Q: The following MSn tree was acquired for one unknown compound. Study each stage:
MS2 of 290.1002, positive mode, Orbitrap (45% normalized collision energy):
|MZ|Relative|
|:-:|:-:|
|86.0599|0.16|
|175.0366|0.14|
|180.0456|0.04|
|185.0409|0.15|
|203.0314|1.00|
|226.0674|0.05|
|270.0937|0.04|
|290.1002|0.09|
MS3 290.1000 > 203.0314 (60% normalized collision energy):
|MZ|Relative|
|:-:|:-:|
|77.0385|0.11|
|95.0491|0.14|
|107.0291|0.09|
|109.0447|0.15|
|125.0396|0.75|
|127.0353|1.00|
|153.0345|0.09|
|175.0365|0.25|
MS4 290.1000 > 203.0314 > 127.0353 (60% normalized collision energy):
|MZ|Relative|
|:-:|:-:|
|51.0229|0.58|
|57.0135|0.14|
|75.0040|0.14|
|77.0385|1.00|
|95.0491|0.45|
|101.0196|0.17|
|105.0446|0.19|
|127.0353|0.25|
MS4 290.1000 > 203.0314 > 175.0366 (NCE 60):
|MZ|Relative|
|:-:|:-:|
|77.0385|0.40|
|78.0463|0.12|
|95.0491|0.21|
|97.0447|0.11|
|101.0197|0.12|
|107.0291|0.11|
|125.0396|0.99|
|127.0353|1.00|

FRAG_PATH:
C13H15F3NO3+ -(C4H9NO)-> C9H6F3O2+ -(C2HFO2)-> C7H5F2+
C13H15F3NO3+ -(C4H9NO)-> C9H6F3O2+ -(CO)-> C8H6F3O+
1. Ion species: [M+H]+
2. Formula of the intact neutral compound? C13H14F3NO3
3. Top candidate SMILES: O=C(O)c1ccc(CN2CCOCC2)c(C(F)(F)F)c1
